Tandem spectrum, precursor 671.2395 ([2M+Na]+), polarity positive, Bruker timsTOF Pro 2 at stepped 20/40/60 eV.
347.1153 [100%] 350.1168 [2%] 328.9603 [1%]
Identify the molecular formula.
C14H20N4O3S
